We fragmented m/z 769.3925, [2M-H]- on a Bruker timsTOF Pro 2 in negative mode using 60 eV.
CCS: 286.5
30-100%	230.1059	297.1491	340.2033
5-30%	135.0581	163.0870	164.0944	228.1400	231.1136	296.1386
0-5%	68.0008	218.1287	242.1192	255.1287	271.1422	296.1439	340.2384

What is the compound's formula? C21H27N3O4. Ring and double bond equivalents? 10. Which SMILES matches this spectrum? COc1cccc(C(C(=O)O)N2CC3CCCC3(c3nc(C(C)C)no3)C2)c1.
